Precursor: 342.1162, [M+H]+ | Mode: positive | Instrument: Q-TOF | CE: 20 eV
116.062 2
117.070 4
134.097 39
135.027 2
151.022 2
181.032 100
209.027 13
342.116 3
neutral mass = 341.1086
formula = C19H19NO3S
rdbe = 11
smiles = O=C(NC1(c2ccccc2)CC1)C1CCS(=O)(=O)c2ccccc21
